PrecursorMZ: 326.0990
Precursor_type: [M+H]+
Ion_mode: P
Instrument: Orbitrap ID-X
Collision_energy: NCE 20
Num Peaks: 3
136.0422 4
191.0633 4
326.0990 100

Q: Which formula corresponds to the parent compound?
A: C14H19N3O2S2
Q: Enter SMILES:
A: CCS(=O)(=O)NCCn1nc(-c2ccsc2)cc1C1CC1
